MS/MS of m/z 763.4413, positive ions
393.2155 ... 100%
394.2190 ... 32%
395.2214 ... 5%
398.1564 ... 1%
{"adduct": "[2M+Na]+", "formula": "C22H30N2O3", "precursor_ion": "C44H60N4NaO6+", "instrument": "Bruker timsTOF Pro 2", "collision_energy": "60 eV", "ccs": "275.4"}
